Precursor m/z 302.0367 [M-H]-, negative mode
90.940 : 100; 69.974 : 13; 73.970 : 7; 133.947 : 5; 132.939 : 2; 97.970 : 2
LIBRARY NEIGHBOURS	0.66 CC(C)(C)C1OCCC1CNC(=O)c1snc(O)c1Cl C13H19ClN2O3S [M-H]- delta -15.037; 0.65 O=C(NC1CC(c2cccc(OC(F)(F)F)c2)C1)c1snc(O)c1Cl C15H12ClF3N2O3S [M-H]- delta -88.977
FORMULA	C11H14ClN3O3S
PRECURSOR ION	C11H13ClN3O3S-
FRAGMENTS	133.947 C3HClNOS-, 69.974 C2NS-
RDBE	6
SMILES	O=C(NC)C1CCCCN1C(=O)c1snc(O)c1Cl
INSTRUMENT	Bruker timsTOF Pro 2
COLLISION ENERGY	60 eV
CCS	227.5
